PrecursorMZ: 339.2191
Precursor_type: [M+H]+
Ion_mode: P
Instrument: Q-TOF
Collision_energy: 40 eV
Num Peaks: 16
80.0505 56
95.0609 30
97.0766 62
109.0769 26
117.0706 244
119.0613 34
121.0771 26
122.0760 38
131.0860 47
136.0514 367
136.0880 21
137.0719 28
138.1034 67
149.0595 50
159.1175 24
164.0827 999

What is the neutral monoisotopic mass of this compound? 338.2107
Composition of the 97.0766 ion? C5H9N2+
If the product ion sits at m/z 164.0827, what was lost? C12H17N
From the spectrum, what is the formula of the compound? C20H26N4O
Which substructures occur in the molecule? urea; benzene ring; pyrazole
Which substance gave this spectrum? 3-(3-cyclopropyl-1-methyl-1H-pyrazol-4-yl)-1-({6,7,8,9-tetrahydro-5H-benzo[7]annulen-7-yl}methyl)urea
Report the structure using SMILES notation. Cn1cc(NC(=O)NCC2CCc3ccccc3CC2)c(C2CC2)n1
